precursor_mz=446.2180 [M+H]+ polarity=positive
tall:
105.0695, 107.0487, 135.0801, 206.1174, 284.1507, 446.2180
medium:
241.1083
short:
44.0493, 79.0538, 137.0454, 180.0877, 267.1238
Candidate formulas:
C17H37ClFN5OS2 (-1.1 ppm), C25H27N5O3 (-1.5 ppm), C16H29FN9O3P (-1.7 ppm); 63 CHNOPSFCl formulas within 5 ppm
Formula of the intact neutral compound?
C25H27N5O3
Neutral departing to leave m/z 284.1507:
C10H10O2
Deduced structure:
CCOc1ccc(CC(=O)NCCn2ncc3c(=O)n(Cc4ccccc4C)cnc32)cc1
Instrument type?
Orbitrap ID-X
CE:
merged NCE 20/30/60
